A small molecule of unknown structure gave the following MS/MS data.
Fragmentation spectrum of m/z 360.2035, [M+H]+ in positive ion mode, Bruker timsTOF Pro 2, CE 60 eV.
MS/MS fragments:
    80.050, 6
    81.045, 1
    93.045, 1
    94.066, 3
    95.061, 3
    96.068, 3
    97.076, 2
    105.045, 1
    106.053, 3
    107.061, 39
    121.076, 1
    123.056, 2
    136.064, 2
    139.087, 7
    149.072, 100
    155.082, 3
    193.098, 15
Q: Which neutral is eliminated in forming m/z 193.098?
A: C8H13N3O
Q: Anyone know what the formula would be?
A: C18H25N5O3
Q: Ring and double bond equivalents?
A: 9
Q: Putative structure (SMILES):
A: COC1(c2nccn2C)CN(C(=O)c2nn(C)c3c2CC(C)OC3C)C1
